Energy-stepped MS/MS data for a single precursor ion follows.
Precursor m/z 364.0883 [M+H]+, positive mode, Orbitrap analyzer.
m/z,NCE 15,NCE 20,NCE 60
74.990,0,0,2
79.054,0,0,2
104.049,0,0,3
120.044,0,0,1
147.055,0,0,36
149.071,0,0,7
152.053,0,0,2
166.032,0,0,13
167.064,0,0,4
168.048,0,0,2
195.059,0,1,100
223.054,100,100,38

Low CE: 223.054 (C10H11N2O2S+) most intense. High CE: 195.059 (C9H11N2OS+) most intense.
fragments	223.054 C10H11N2O2S+; 195.059 C9H11N2OS+; 166.032 C8H8NOS+; 147.055 C8H7N2O+
formula	C17H18ClN3O2S
smiles	Cc1c(Cl)cccc1NC(=O)CSc1nc(=O)[nH]c2c1CCCC2
